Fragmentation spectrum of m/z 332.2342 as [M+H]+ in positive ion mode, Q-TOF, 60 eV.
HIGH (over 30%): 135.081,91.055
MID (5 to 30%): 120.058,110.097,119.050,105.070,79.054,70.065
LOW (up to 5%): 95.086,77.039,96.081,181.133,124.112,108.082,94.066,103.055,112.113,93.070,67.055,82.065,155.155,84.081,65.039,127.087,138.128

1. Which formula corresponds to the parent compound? C19H29N3O2
2. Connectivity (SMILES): COc1ccc(CNC(=O)N2CCCC3CN(C)CCC32)cc1C
